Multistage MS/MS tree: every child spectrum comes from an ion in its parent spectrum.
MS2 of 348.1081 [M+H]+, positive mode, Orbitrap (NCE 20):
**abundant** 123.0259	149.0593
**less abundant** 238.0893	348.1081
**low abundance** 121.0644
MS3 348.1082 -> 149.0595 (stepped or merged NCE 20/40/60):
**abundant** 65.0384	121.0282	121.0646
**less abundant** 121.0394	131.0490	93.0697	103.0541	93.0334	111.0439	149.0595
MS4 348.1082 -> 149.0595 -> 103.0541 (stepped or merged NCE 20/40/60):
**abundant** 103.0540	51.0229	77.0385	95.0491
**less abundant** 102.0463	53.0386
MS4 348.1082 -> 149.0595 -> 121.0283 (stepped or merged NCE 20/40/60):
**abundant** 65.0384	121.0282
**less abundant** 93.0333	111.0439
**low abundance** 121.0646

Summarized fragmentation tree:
C18H22NO2S2+ -(C9H13NS2)-> C9H9O2+ -(CH2O2)-> C8H7+
C18H22NO2S2+ -(C9H13NS2)-> C9H9O2+ -(C2H4)-> C7H5O2+
Empirical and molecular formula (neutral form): C18H21NO2S2. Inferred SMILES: CCOc1ccccc1C(=O)N1CCSC(c2cccs2)CC1.
